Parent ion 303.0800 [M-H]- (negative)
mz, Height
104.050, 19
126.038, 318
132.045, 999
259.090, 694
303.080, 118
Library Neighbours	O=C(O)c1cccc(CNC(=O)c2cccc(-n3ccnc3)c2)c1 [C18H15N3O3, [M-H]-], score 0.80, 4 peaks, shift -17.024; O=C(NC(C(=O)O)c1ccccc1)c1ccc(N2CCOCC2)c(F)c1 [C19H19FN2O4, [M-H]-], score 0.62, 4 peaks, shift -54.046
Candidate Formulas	C15H16N2O3S (-2.9 ppm), C13H15F3N2OS (+5.1 ppm), C8H22ClN4O2PS (-5.5 ppm), C16H14F2N2S (+8.9 ppm), C14H21ClO3S (-8.9 ppm); 60 CHNOPSFCl formulas within 10 ppm
Formula	C15H16N2O3S
Rdbe	9
Smiles	CC(C)c1ncc(C(=O)Nc2ccc(CC(=O)O)cc2)s1
Instrument	Bruker timsTOF Pro 2
Collision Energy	20/40/60 eV combined
Ccs	187.7
